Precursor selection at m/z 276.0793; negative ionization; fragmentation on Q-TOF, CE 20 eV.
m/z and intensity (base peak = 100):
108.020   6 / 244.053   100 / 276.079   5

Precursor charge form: [M-H]-. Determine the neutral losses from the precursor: CH4O (methanol) to 244.053. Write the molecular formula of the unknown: C13H12FN3O3. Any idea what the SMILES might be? COC(=O)c1n[nH]cc1NC(=O)Cc1cccc(F)c1.
